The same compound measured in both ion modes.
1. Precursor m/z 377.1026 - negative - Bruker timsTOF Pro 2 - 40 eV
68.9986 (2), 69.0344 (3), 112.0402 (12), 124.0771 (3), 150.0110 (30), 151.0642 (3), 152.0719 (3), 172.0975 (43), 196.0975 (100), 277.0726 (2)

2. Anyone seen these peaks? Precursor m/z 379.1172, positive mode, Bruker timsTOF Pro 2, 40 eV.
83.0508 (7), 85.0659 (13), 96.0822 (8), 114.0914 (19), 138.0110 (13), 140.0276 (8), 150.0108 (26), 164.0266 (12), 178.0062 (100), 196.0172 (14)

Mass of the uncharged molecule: 378.1099 from 377.1026 as [M-H]-; 378.1099 from 379.1172 as [M+H]+.
Formula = C17H19ClN4O4
Fragments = from the [M-H]- precursor, 172.0975 C8H14NO3-, 112.0402 C5H6NO2-
Smiles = O=C(O)CCN(CC1CCCO1)C(=O)c1cn(-c2ccccc2Cl)nn1
